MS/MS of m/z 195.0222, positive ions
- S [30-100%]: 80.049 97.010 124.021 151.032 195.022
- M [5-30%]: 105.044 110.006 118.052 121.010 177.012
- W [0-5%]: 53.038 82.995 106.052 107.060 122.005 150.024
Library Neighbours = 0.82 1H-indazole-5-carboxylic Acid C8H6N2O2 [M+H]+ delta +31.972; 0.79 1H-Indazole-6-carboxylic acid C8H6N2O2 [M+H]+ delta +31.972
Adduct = [M+H]+
Neutral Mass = 194.0150
Candidate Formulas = C8H6N2O2S (-0.4 ppm), C7H8ClFO3 (+1.7 ppm), C6H8FO4P (+2.6 ppm), C8H3F5 (-2.9 ppm)
Formula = C8H6N2O2S
Fragments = 177.012 C8H5N2OS+, 151.032 C7H7N2S+, 150.024 C7H6N2S+, 82.995 C4H3S+
Smiles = O=C(O)c1ccc(-c2ccn[nH]2)s1
Instrument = Orbitrap ID-X
Collision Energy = merged NCE 20/30/60
